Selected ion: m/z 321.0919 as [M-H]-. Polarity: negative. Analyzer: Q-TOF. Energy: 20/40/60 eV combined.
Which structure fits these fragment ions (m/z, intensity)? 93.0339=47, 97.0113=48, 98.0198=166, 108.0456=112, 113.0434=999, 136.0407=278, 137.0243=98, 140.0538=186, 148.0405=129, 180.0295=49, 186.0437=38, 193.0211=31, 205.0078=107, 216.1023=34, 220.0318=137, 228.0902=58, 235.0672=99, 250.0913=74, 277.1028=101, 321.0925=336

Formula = C15H18N2O4S
Groups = carboxylic acid, amide, furan, thiazole
Smiles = Cc1oc(CNC(=O)c2scnc2C(C)(C)C)cc1C(=O)O
